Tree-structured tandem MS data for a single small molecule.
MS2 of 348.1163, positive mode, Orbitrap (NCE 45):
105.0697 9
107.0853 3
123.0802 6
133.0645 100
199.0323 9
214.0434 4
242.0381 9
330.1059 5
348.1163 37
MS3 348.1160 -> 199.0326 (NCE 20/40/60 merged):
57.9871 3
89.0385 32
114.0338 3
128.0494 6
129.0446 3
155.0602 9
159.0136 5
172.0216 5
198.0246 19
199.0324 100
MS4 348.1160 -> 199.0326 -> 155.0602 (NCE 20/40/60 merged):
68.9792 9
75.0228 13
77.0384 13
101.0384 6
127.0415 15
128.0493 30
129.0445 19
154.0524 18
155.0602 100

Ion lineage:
C20H18N3OS+ -(C9H11NO)-> C11H7N2S+ -(CS)-> C10H7N2+
1. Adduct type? [M+H]+
2. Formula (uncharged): C20H17N3OS
3. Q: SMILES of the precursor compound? Cc1ccc(C(=O)Nc2cccc(-c3cn4ccsc4n3)c2)cc1C
